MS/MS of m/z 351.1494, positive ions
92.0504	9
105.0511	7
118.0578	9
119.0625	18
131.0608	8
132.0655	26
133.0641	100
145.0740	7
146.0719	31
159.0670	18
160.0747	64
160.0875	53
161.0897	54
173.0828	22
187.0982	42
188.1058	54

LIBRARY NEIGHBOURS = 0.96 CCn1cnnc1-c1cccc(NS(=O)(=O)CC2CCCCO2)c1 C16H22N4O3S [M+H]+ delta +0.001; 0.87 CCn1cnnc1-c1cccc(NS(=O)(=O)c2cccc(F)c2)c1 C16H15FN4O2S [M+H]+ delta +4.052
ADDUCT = [M+H-H2O]+
NEUTRAL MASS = 368.1525
FORMULA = C24H20N2O2
PRECURSOR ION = C24H19N2O+
GROUPS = amide; benzene ring
SMILES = NC(=O)C1Cc2ccccc2CN1C(=O)c1ccc2c(c1)Cc1ccccc1-2
INSTRUMENT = Bruker timsTOF Pro 2
COLLISION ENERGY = 60 eV
CCS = 185.3
